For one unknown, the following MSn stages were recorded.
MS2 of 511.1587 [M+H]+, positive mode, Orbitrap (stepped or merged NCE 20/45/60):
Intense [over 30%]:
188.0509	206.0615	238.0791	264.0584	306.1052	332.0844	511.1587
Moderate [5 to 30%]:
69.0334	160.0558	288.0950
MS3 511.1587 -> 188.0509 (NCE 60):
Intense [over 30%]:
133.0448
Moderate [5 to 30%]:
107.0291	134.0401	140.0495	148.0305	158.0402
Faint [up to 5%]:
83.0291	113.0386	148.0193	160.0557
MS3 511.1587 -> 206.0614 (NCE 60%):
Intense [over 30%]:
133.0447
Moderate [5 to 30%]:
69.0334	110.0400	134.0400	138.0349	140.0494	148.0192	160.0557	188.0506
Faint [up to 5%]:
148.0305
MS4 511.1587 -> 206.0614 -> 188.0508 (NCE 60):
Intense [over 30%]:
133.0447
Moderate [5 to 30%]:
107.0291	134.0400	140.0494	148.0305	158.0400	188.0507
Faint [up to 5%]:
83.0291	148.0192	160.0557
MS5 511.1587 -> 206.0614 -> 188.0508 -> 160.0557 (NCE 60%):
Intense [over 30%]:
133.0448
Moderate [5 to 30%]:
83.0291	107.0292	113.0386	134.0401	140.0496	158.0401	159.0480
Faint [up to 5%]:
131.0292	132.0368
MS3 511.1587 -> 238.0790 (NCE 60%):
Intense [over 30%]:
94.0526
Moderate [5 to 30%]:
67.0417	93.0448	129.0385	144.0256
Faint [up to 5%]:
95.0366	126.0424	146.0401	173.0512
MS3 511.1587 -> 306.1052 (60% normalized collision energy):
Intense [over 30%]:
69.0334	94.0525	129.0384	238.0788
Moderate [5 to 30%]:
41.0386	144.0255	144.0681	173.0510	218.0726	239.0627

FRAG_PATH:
C26H22F3N4O4+ -(C15H15F2N3O3)-> C11H7FNO+
C26H22F3N4O4+ -(C15H13F2N3O2)-> C11H9FNO2+ -(H2O)-> C11H7FNO+ -(CO)-> C10H7FN+
C26H22F3N4O4+ -(C15H12FNO3)-> C11H10F2N3O+
C26H22F3N4O4+ -(C11H8FNO2)-> C15H14F2N3O2+
1. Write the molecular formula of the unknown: C26H21F3N4O4
2. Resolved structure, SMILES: O=C(Nc1cc(Oc2cc(F)c(NC(=O)C3(C(=O)Nc4ccc(F)cc4)CC3)cc2F)ccn1)C1CC1
3. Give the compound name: Altiratinib
